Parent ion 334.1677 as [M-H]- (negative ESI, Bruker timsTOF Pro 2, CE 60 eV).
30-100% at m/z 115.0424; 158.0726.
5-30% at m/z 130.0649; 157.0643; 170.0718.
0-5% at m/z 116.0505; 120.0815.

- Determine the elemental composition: C19H21N5O
- Key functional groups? amide, benzene ring, pyridine
- Structure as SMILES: C(Cc1nc(-c2ccccc2)n[nH]1)NC(=O)C(C)(C)c1ccccn1
